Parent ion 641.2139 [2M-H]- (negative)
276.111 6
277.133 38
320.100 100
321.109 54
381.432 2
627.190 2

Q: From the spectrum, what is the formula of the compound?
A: C18H15N3O3
Q: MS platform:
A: Bruker timsTOF Pro 2
Q: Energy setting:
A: 40 eV
Q: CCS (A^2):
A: 249.9
